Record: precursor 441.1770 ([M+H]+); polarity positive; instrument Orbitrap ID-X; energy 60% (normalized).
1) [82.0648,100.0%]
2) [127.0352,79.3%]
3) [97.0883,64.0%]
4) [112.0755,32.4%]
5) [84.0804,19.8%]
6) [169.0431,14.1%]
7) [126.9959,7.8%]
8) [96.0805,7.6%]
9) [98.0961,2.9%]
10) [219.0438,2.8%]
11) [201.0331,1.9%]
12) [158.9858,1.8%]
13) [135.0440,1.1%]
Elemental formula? C20H26F2N4O3S
Any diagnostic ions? 84.0804 = tetrahydropyridinium (piperidine type)
2D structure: c1(CNC(=O)c2cn(CCC)nc2S(=O)(=O)N2CCC(C)CC2)ccc(F)cc1F
Q: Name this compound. N-[(2,4-DIFLUOROPHENYL)METHYL]-3-[(4-METHYLPIPERIDIN-1-YL)SULFONYL]-1-PROPYL-1H-PYRAZOLE-4-CARBOXAMIDE
